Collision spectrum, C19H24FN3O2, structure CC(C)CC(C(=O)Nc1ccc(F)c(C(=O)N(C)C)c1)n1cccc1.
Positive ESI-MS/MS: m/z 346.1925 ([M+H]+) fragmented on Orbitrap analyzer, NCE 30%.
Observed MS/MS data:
dominant, 30-100%: 80.049 136.112 245.072 | intermediate, 5-30%: 91.054 94.065 183.093 246.091 301.135 346.191 | minor, 0-5%: 218.095
